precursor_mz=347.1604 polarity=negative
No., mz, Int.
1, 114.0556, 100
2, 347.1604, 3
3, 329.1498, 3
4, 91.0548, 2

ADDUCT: [M-H]-
FORMULA: C18H24N2O5
PRECURSOR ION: C18H23N2O5-
FRAGMENTS: 329.1498 C18H21N2O4-, 114.0556 C5H8NO2-
NEUTRAL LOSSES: H2O (water) to 329.1498
SMILES: CC(NC(CCc1ccccc1)C(=O)O)C(=O)N1CCCC1C(=O)O
NAME: Enalaprilat
INSTRUMENT: Orbitrap ID-X, MSn scans merged into one pseudo-MS2
COLLISION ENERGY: merged NCE 20/30/40/60
